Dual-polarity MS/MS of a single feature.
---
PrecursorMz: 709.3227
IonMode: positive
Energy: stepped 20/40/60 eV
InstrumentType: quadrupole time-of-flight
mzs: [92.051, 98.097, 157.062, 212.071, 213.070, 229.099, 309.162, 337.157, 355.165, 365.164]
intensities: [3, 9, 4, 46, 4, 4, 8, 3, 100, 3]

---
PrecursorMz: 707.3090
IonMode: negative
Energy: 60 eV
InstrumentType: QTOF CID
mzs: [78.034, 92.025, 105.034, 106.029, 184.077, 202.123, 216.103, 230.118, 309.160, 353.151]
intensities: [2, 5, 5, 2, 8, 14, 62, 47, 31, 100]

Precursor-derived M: 354.1577 from 709.3227 as [2M+H]+, 354.1581 from 707.3090 as [2M-H]-.
1. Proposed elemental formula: C20H22N2O4
2. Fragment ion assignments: from the [2M+H]+ precursor, 355.165 C20H23N2O4+; 229.099 C13H13N2O2+; 212.071 C13H10NO2+; 98.097 C6H12N+
3. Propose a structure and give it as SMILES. O=C(NC1(C(=O)O)CCCCC1)c1cccc(OCc2cccnc2)c1
